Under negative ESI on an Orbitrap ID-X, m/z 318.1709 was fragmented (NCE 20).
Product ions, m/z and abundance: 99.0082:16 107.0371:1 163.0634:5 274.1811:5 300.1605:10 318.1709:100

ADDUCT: [M-H]-
NEUTRAL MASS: 319.1784
CANDIDATE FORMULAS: C18H25NO4 (-0.6 ppm), C13H26ClN5O2 (+2.1 ppm), C12H26N5O3P (+2.7 ppm), C13H25F4NO3 (+3.5 ppm), C19H26FNS (+3.7 ppm); 13 CHNOPSFCl formulas within 5 ppm
FORMULA: C18H25NO4
FRAGMENTS: 300.1605 C18H22NO3-, 274.1811 C17H24NO2-, 163.0634 C9H9NO2-, 99.0082 C4H3O3-
GROUPS: carboxylic acid; amide; benzene ring
SMILES: O=C(O)CCC(=O)Nc1ccc(OCCC2CCCCC2)cc1
NAME: 4-[4-(2-cyclohexylethoxy)anilino]-4-oxobutanoic acid
